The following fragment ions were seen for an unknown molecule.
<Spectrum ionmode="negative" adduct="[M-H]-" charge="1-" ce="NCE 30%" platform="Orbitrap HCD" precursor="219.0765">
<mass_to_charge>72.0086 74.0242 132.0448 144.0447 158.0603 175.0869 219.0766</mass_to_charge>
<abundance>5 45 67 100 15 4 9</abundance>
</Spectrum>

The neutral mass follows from [M-H]- as 219.0765 + 1.0073 = 220.0838 Da.
5 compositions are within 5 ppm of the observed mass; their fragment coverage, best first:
C11H12N2O3 -4.6 ppm, 100%
C6H12F4N2O2 +1.3 ppm, 19%
C6H13ClN6O -0.7 ppm, 0%
C11H15ClF2 +3.4 ppm, 0%
Fragment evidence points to C11H12N2O3; deviation -4.6 ppm, 7 rings plus double bonds.
Fragment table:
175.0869 C10H11N2O-, loss of carbon dioxide (CO2)
158.0603 C10H8NO-, loss of CH3NO2
144.0447 C9H6NO-, loss of glycine (C2H5NO2)
132.0448 C8H6NO-, loss of C3H5NO2
74.0242 C2H4NO2-, loss of C9H7NO; glycinate
72.0086 C2H2NO2-, loss of C9H9NO
Where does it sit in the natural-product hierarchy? Amino acids and Peptides > Small peptides
Annotated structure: 5-hydroxy-L-tryptophan (C11H12N2O3), NC(Cc1c[nH]c2ccc(O)cc12)C(=O)O
FYI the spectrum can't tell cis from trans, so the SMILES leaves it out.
